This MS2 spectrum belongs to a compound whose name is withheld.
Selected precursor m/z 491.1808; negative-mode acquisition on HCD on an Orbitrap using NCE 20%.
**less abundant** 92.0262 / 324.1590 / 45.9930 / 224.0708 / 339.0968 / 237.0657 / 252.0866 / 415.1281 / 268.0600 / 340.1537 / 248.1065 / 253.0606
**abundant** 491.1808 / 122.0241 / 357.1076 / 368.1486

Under [M-H]-, neutral M equals 491.1808 + 1.0073 = 492.1881 Da.
5 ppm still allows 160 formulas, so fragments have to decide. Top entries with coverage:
C19H31F2N6O3PS -0.7 ppm, 95%
C21H29N6O6P -1.1 ppm, 100%
C27H28N2O7 -3.2 ppm, 100%
Candidate C27H28N2O7 preferred (-3.2 ppm, RDBE 15); candidates such as C21H29N6O6P achieve the same coverage only with more heteroatom kinds.
Working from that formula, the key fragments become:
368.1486 C21H22NO5-, loss of C6H5NO2
357.1076 C18H17N2O6-, loss of C9H10O
339.0968 C18H15N2O5-, loss of C9H12O2
324.1590 C20H22NO3-, loss of C7H5NO4
237.0657 C14H9N2O2-, loss of C13H18O5
224.0708 C14H10NO2-, loss of C13H17NO5
122.0241 C6H4NO2-, loss of C21H23NO5
92.0262 C6H4O-, loss of C21H23N2O6
45.9930 NO2-, loss of C27H27NO5
Proposed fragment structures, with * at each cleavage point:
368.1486 *C1C(C(=O)OCC=Cc2ccccc2)=C(C)NC(C)=C1C(=O)OCCOC
357.1076 *C(=O)C1=C(C)NC(C)=C(C(=O)OCCOC)C1c1cccc([N+](=O)[O-])c1
339.0968 *C=CCOC(=O)C1=C(C)NC(C)=C(C(*)=O)C1c1cccc([N+](=O)[O-])c1
122.0241 *c1cccc([N+](=O)[O-])c1
Final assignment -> cilnidipine, C27H28N2O7, COCCOC(=O)C1=C(C)NC(C)=C(C(=O)OCC=Cc2ccccc2)C1c1cccc([N+](=O)[O-])c1
Likely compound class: Hydropyridines
